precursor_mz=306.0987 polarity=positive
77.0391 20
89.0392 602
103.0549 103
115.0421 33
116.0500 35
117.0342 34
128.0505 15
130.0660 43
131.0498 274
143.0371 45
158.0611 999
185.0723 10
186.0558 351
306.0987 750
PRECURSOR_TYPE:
[M+H]+
Formula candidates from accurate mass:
C16H11N5O2 (+0.5 ppm), C13H12FN5O3 (-3.3 ppm), C10H15F4NO5 (+9.1 ppm), C9H20FNO7S (-9.9 ppm); 46 CHNOPSFCl formulas within 10 ppm
Elemental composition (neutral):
C16H11N5O2
Determine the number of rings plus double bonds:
14
Candidate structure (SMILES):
Cn1c(-c2nc(-c3cnccn3)no2)cc2ccccc2c1=O
Instrument:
Bruker timsTOF Pro 2
Which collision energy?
20/40/60 eV combined
CCS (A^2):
171.3
